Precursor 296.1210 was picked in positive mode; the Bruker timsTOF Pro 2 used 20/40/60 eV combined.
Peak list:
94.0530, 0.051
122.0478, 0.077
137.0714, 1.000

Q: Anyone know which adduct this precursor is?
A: [M+H]+
Q: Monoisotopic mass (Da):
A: 295.1132
Q: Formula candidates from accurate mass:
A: C6H17ClF3N7O (+0.7 ppm), C9H18F5N3S (-1.5 ppm), C14H15F2N3O2 (+1.7 ppm), C19H18ClN (+3.2 ppm), C8H18ClN7O3 (-7.6 ppm); 28 CHNOPSFCl formulas within 10 ppm
Q: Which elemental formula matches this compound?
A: C14H15F2N3O2
Q: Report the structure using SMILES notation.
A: COc1c(F)cc(NC(=O)c2cc(C(C)C)[nH]n2)cc1F
